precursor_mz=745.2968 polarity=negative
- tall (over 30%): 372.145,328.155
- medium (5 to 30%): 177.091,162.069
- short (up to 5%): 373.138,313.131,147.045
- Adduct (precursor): [2M-H]-
- What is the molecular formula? C20H23NO6
- What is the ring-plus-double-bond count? 10
- SMILES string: COc1cc2c(cc1OC)C(CC(=O)O)N(C(=O)c1cc(C)oc1C)CC2
- Instrument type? Bruker timsTOF Pro 2
- CE: 20/40/60 eV combined
- CCS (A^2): 274.6
